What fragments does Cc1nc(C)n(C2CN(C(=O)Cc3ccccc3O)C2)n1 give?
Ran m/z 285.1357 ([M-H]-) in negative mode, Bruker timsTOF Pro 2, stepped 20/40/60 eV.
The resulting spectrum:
  peak 77.0404 5 = C6H5-
  peak 96.0569 35 = C4H6N3-
  peak 105.0342 2 = C7H5O-
  peak 133.0297 100 = C8H5O2-
  peak 162.0555 11 = C9H8NO2-
  peak 188.0724 2 = C11H10NO2-
  peak 285.1370 29 = C15H17N4O2-
